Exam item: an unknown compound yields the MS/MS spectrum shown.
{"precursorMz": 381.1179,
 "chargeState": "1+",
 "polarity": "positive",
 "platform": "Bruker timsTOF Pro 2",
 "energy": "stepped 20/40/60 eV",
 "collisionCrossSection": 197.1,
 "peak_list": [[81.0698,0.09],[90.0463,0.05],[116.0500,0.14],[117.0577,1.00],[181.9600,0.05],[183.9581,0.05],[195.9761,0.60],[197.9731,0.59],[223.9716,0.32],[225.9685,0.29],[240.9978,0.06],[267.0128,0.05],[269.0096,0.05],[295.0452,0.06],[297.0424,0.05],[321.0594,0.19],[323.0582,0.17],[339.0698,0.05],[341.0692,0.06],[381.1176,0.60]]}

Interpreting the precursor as [M+H]+ gives M = 381.1179 - 1.0073, i.e. 380.1106 Da.
Allowing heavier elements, C18H25BrN2O2 fits at +1.8 ppm (RDBE 7).
Given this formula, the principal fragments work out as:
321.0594 C15H18BrN2O+, loss of C3H8O
240.9978 C9H10BrN2O+, loss of C9H16O
223.9716 C9H7BrNO+, loss of C9H19NO
195.9761 C8H7BrN+, loss of C10H19NO2
117.0577 C8H7N+, loss of C10H19BrNO2
116.0500 C8H6N+, loss of C10H20BrNO2
81.0698 C6H9+, loss of C12H17BrN2O2
Fragments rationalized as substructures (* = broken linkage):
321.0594 *C1CC(NC(=O)C2(c3cncc(Br)c3)CC2)C1(C)C
240.9978 *NC(=O)C1(c2cncc(Br)c2)CC1
223.9716 *C(=O)C1(c2cncc(Br)c2)CC1
195.9761 *C1(c2cncc(Br)c2)CC1
The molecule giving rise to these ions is CC(C)OC1CC(NC(=O)C2(c3cncc(Br)c3)CC2)C1(C)C (C18H25BrN2O2).
